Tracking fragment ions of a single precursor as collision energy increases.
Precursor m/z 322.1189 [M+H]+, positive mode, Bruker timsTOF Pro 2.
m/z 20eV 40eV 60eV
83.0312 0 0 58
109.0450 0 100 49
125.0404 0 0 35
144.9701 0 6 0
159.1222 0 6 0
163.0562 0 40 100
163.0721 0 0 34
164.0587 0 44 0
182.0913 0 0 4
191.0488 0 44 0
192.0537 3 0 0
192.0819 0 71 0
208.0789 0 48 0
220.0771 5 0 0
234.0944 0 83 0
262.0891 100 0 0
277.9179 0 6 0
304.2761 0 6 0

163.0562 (C10H8FO+) becomes the base peak at high energy, while 262.0891 (C14H13FNO3+) holds that role at low energy.
1. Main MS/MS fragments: 262.0891 C14H13FNO3+, 234.0944 C13H13FNO2+, 208.0789 C11H11FNO2+, 192.0819 C11H11FNO+, 163.0562 C10H8FO+, 109.0450 C7H6F+
2. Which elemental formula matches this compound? C15H16FN3O4
3. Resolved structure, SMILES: O=C1CC(Cc2ccc(F)cc2)C(=O)N1CCC(=O)NC(N)=O
